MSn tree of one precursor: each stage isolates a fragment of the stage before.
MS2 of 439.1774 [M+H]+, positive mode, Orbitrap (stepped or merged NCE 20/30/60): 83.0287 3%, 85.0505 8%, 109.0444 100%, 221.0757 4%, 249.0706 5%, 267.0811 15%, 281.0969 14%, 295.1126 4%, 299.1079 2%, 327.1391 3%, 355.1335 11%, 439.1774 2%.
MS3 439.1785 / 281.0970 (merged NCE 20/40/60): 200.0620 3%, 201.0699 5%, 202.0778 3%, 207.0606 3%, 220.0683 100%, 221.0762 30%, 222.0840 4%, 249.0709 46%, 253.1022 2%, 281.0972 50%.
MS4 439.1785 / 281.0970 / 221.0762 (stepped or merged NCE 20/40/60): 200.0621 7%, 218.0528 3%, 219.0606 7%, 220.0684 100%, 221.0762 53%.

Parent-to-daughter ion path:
C23H24FN4O4+, minus C5H10N4O2 gives C18H14FO2+, minus C2H4O2 gives C16H10F+
State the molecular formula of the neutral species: C23H23FN4O4. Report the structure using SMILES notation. CCOc1cc(C2C(C(=O)OC)=C(C)Nc3ncnn32)ccc1OCc1ccccc1F.
